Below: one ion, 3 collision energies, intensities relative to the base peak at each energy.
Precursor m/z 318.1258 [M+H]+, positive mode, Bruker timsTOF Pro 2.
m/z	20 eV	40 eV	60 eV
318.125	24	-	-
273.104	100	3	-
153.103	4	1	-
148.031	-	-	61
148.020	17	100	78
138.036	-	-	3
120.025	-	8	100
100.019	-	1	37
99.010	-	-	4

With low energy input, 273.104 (C15H14FN2O2+) is the prominent product ion; with high energy input, 120.025 (C7H3FN+) is.
Interpreted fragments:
273.104 C15H14FN2O2+, 148.020 C8H3FNO+, 120.025 C7H3FN+, 100.019 C7H2N+
Determine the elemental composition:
C16H16FN3O3
Molecular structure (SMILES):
N#Cc1cc(C(=O)N2CC3COCCC3(C(N)=O)C2)ccc1F
Substance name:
(3aR,7aR)-2-(3-cyano-4-fluorobenzoyl)-octahydropyrano[3,4-c]pyrrole-7a-carboxamide
